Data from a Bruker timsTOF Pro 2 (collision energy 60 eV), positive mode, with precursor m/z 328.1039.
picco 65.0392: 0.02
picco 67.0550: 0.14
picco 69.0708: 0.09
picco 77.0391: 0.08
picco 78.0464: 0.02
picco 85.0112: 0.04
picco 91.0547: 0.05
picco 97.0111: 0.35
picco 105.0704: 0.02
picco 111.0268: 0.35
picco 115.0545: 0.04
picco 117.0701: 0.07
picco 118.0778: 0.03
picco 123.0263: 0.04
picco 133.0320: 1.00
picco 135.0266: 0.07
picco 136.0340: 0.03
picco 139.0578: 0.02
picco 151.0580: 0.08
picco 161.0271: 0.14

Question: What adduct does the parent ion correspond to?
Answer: [M+H]+
Question: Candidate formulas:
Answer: C15H21NO3S2 (+1.0 ppm), C12H17ClF3N3O2 (+1.5 ppm), C14H24Cl2FNS (-7.4 ppm); 56 CHNOPSFCl formulas within 10 ppm
Question: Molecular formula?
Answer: C15H21NO3S2
Question: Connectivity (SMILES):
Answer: O=S1(=O)CCC(CC(=O)N2CC(C)(C)C2c2cccs2)C1
